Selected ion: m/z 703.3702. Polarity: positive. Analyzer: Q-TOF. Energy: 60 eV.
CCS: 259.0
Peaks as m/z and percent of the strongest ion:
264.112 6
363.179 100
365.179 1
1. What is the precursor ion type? [2M+Na]+
2. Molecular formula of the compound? C19H24N4O2
3. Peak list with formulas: 363.179 C19H24N4NaO2+
4. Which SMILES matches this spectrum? CC1CC1C(=O)NCCC(=O)Nc1ccnn1CCc1ccccc1
